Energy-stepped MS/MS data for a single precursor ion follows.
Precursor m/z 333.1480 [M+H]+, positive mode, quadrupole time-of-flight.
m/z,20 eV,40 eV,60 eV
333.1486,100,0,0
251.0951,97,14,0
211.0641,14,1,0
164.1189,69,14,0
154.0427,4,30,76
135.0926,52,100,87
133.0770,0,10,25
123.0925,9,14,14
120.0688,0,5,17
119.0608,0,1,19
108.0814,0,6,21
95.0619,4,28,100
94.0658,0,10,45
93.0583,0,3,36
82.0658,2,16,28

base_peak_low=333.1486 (C17H22ClN4O+); base_peak_high=95.0619 (C5H7N2+)
{"fragments": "251.0951 C13H16ClN2O+; 211.0641 C10H12ClN2O+; 164.1189 C9H14N3+; 154.0427 C8H9ClN+; 135.0926 C8H11N2+; 123.0925 C7H11N2+; 120.0688 C7H8N2+; 119.0608 C7H7N2+", "formula": "C17H21ClN4O", "smiles": "Cc1ccc(Cl)cc1NC(=O)CN1CCCC1c1ccnn1C"}
